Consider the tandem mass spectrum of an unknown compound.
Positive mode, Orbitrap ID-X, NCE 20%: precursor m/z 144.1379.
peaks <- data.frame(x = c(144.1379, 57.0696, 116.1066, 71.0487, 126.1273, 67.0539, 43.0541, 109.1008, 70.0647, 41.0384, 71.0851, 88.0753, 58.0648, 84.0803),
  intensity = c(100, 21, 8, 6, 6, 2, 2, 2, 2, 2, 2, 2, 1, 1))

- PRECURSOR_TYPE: [M+H]+
- What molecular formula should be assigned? C8H17NO
- Compound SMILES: C(C)CC(CCC)C(N)=O
- Library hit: Valpromide
